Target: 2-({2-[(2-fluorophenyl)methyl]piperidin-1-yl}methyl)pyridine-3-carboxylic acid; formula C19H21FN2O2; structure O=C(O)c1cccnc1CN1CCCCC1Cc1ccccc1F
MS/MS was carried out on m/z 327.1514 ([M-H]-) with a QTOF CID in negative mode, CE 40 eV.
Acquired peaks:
big peaks (> 30 %): 105.046	109.046	115.054	135.061
mid-size peaks (5–30 %): 78.035	92.050	95.030	107.061	131.060	133.076	157.101	166.064
